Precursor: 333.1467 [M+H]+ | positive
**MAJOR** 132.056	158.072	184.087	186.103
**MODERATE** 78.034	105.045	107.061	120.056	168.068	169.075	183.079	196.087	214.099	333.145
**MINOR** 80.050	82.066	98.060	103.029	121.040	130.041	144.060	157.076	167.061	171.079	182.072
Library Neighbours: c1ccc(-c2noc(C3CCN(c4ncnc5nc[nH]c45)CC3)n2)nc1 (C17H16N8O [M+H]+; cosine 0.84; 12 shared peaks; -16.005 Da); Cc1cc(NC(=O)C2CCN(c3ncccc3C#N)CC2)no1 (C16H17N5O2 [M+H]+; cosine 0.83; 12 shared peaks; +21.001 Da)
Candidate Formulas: C18H16N6O (+2.6 ppm), C9H23Cl2FN8 (-3.8 ppm), C8H22F2N8S2 (+5.2 ppm), C15H26ClN2O2P (-7.9 ppm); 59 CHNOPSFCl formulas within 10 ppm
Formula: C18H16N6O
Fragments: 186.103 C11H12N3+; 184.087 C11H10N3+; 132.056 C7H6N3+
Smiles: N#Cc1cccnc1N1CCC(c2nc(-c3ccccn3)no2)CC1
Instrument: Bruker timsTOF Pro 2
Collision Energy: 40 eV
Ccs: 173.3
